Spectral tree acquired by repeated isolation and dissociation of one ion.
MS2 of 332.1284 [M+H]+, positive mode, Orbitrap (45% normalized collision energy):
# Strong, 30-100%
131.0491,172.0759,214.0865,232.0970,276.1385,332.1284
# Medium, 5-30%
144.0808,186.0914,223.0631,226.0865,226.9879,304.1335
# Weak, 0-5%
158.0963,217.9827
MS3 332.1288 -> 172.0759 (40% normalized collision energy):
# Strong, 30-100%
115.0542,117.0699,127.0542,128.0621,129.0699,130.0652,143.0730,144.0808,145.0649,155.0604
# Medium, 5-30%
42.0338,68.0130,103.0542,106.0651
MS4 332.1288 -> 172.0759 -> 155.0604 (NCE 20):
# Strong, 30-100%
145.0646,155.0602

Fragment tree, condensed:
C21H18NO3+ -(C10H8O2)-> C11H10NO+
Formula	C21H17NO3
Smiles	O=C1CC(c2ccccc2)Cc2[nH]c(=O)c(-c3ccccc3)c(O)c21
